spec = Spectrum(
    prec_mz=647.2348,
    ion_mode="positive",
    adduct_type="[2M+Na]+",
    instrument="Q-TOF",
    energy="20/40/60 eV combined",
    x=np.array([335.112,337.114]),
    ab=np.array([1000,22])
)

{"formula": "C16H16N4O3"}
